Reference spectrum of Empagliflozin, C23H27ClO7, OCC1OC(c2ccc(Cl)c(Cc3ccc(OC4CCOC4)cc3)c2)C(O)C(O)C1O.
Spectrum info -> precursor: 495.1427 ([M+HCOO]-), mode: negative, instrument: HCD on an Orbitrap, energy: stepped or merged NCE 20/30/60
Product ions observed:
| m/z | rel. int. | ion |
|---|---|---|
| 44.9978 | 100 |  |
| 371.1043 | 21 | C21H20ClO4- |
| 449.1359 | 13 | C23H26ClO7- |
| 359.1043 | 8 | C20H20ClO4- |
| 59.0133 | 6 | C2H3O2- |
| 495.1416 | 4 |  |
| 357.0892 | 3 | C20H18ClO4- |
| 329.0938 | 3 | C19H18ClO3- |
